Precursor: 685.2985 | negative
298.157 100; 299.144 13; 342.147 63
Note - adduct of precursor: [2M-H]-
Neutral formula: C18H21N3O4
Note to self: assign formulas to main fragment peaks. 342.147 C18H20N3O4-; 298.157 C17H20N3O2-
IHD? 10
Output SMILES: O=C(CC1CCCCO1)NCc1cccc(-n2ccc(C(=O)O)n2)c1
MS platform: Bruker timsTOF Pro 2
Energy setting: 20/40/60 eV combined
CCS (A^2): 252.3
